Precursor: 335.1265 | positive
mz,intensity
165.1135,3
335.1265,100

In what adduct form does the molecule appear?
[M+H]+
Monoisotopic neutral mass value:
334.1197
Formula:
C16H19ClN4O2
What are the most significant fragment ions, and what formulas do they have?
165.1135 C8H13N4+
Instrument:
Orbitrap ID-X
CE:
20% (normalized)
